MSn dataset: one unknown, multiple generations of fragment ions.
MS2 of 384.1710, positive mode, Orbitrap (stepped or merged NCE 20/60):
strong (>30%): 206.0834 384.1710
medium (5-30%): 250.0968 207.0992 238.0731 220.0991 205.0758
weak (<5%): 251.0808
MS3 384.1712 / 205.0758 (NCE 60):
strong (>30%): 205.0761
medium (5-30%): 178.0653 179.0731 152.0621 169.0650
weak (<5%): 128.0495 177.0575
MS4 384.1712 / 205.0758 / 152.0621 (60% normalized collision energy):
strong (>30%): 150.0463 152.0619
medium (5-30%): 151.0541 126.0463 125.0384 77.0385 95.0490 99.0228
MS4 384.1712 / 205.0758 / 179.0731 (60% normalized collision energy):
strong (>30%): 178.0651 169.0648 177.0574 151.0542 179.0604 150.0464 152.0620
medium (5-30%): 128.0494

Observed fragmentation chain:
C24H22N3O2+, minus C10H13NO2 gives C14H9N2+, minus CN gives C13H9N+
ADDUCT: [M+H]+
FORMULA: C24H21N3O2
SMILES: O=C(NC(CO)Cc1ccccc1)c1cc(-c2ccncc2)nc2ccccc12
